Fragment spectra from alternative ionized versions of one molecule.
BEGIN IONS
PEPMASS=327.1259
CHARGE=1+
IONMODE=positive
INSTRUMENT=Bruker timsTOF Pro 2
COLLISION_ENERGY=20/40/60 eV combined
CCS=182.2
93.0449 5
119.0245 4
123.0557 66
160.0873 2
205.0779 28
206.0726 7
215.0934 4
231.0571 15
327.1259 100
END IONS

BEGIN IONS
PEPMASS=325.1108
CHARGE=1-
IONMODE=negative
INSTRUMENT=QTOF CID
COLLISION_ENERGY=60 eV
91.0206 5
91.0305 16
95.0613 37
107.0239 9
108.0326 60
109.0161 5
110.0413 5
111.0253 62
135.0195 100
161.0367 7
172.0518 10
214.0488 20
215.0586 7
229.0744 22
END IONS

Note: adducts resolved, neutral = 326.1186 from 327.1259 as [M+H]+; 326.1181 from 325.1108 as [M-H]-.
FORMULA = C17H15FN4O2
FRAGMENTS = from the [M+H]+ precursor, 231.0571 C12H8FN2O2+, 205.0779 C11H10FN2O+, 123.0557 C6H7N2O+, 119.0245 C6H3N2O+, 93.0449 C5H5N2+
SMILES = Cc1c(C(=O)Nc2ccc(Oc3cccc(F)c3)nc2)cnn1C
